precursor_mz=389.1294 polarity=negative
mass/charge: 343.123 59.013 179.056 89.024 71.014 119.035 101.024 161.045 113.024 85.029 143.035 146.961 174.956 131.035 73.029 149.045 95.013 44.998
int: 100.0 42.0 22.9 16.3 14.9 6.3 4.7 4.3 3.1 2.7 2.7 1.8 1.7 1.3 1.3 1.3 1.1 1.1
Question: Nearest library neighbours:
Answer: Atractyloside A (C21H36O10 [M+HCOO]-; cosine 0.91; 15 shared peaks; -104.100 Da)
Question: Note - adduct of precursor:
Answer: [M+HCOO]-
Question: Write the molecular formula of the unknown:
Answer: C12H24O11
Question: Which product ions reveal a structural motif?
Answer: 113.024 = hexuronic-acid or hexose ring fragment; 59.013 = acetate or sugar cross-ring ion
Question: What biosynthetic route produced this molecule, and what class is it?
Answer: Carbohydrates > Saccharides > Disaccharides
Question: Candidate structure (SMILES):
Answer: OCC(O)C(O)C(OC1OC(CO)C(O)C(O)C1O)C(O)CO
Question: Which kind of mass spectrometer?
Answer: Orbitrap ID-X, MSn scans merged into one pseudo-MS2
Question: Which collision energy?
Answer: stepped or merged NCE 15/20/40/60
